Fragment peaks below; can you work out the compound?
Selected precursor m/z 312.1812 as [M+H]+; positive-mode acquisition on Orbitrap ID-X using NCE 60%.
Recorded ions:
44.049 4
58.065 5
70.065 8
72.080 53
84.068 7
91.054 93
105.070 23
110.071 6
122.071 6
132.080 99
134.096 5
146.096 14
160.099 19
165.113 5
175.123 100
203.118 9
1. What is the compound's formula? C17H21N5O
2. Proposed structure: O=C1CN(Cc2nnc3n2CCC3)CCN1Cc1ccccc1
